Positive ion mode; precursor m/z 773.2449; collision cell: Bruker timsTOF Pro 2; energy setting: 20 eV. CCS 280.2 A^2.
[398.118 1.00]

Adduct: [2M+Na]+
Formula: C20H19F2NO4
